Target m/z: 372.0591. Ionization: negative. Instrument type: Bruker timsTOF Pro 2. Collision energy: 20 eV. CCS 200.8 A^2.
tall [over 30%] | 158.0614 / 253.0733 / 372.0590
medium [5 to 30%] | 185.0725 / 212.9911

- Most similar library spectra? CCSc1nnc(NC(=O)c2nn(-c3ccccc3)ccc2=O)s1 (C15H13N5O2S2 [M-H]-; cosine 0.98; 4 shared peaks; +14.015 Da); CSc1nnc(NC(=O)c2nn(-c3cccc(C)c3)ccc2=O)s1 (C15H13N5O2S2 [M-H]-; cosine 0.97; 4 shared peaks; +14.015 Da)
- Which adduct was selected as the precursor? [M-H]-
- Which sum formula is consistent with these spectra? C16H15N5O2S2
- What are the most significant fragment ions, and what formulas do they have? 185.0725 C11H9N2O-
- Enter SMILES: CCSc1nnc(NC(=O)c2nn(-c3cccc(C)c3)ccc2=O)s1
